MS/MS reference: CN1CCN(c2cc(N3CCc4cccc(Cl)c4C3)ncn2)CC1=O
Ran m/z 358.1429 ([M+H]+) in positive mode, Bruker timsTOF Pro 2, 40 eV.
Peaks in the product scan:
Minor, 0-5%	115.055 [C9H7+]
Intermediate, 5-30%	116.063 [C9H8+] 149.083 163.098 [C8H11N4+] 192.125 [C9H14N5+] 301.123 [C16H18ClN4+] 330.148 [C17H21ClN5+] 356.128
Dominant, 30-100%	220.120 [C10H14N5O+] 273.091 [C14H14ClN4+] 287.106 [C15H16ClN4+] 358.144 [C18H21ClN5O+]
